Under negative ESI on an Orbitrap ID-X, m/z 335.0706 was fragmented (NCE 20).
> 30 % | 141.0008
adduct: [M-H]-
formula: C15H16N2O5S
precursor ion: C15H15N2O5S-
smiles: Cc1cc(C2CCCN2S(=O)(=O)c2ccccc2C(=O)O)on1
